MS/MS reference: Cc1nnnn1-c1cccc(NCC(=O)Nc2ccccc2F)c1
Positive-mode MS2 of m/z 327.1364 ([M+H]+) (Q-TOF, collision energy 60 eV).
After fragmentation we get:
65.0390 7
77.0390 11 C6H5+
78.0351 3
79.0423 6
90.0341 12 C6H4N+
92.0504 39
102.0341 2 C7H4N+
104.0502 22
105.0458 8
106.0528 7
109.0456 3 C7H6F+
118.0529 6
119.0613 14
124.0566 5 C7H7FN+
131.0614 80
132.0688 100
146.0720 23
147.0790 18
158.0732 3
160.0877 21
Ion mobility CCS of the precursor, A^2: 176.0
